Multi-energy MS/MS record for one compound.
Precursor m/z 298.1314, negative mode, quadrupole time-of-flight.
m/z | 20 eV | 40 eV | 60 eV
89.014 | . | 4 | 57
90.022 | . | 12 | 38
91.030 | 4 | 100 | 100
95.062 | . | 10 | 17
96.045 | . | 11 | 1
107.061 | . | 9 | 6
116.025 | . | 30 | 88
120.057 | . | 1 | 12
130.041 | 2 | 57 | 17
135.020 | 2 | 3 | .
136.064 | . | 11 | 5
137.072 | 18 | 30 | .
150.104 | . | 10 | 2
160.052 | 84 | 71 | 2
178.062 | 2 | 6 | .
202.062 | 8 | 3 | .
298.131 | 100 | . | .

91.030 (C5H3N2-) becomes the base peak at high energy, while 298.131 (C15H16N5O2-) holds that role at low energy.
Q: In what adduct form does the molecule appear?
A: [M-H]-
Q: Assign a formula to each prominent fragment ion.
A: 160.052 C8H6N3O-, 150.104 C8H12N3-, 137.072 C7H9N2O-, 130.041 C7H4N3-, 120.057 C6H6N3-, 116.025 C6H2N3-, 96.045 C5H6NO-, 95.062 C5H7N2-
Q: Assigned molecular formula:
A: C15H17N5O2
Q: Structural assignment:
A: Cc1n[nH]c(C)c1C1COCCN1C(=O)c1ccc(C#N)[nH]1
